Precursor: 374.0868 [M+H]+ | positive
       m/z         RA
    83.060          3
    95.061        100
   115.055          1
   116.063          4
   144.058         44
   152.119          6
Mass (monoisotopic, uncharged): 373.0790
So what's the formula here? C18H20BrN3O
Which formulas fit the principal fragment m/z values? 152.119 C8H14N3+, 144.058 C8H6N3+, 116.063 C9H8+, 95.061 C5H7N2+
Note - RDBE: 10
Detected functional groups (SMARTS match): amide, benzene ring, imidazole, aryl bromide
Structure, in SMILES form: Cn1ccnc1CN(C(=O)C1CC1c1ccc(Br)cc1)C1CC1
MS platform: Bruker timsTOF Pro 2
Which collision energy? 40 eV
Collision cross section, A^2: 186.5
